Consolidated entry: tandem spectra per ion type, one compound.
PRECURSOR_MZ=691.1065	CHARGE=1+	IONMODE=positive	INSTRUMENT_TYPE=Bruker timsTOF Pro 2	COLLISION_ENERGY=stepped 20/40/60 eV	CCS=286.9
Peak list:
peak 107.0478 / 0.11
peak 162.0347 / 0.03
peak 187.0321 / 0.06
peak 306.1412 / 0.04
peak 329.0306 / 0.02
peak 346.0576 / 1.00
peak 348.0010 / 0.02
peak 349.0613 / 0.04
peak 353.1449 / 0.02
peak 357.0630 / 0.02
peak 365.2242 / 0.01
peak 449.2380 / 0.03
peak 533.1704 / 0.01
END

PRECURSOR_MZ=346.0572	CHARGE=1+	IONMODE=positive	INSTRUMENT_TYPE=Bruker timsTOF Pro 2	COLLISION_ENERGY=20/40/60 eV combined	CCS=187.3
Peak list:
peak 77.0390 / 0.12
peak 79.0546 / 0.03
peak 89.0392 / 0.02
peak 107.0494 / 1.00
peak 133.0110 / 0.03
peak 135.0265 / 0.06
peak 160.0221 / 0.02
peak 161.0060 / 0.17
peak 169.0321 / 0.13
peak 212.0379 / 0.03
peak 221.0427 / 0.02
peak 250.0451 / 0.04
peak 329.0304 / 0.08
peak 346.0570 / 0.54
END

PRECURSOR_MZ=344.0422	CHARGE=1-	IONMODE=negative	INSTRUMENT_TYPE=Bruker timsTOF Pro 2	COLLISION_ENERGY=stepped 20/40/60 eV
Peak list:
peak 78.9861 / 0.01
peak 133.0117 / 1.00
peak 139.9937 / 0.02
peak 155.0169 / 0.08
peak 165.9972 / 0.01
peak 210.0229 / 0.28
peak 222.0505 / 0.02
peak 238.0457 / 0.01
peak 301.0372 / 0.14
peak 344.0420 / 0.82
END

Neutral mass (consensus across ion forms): 345.0496 from 691.1065 as [2M+H]+; 345.0499 from 346.0572 as [M+H]+; 345.0495 from 344.0422 as [M-H]-
Which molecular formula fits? C17H15NO3S2
What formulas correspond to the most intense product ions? from the [M+H]+ precursor, 329.0304 C17H13O3S2+; 169.0321 C8H9O2S+; 161.0060 C9H5OS+; 135.0265 C8H7S+; 77.0390 C6H5+
Elucidated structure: CS(=O)(=O)c1ccc(CNC(=O)c2csc3ccccc23)cc1
